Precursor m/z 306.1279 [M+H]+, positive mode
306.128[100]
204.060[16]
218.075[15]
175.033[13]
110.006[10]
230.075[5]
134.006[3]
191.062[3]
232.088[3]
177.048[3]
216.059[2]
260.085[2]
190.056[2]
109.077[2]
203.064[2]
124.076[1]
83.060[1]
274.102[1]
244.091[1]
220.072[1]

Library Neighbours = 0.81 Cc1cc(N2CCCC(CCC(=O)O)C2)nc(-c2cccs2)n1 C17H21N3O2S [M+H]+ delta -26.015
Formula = C15H19N3O2S
Fragments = 230.075 C12H12N3S+, 218.075 C11H12N3S+, 204.060 C10H10N3S+, 175.033 C9H7N2S+
Smiles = COCC1CN(c2cc(C)nc(-c3cccs3)n2)CCO1
Name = 2-(methoxymethyl)-4-[6-methyl-2-(thiophen-2-yl)pyrimidin-4-yl]morpholine
Instrument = Bruker timsTOF Pro 2
Collision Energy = 20/40/60 eV combined
Ccs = 172.5
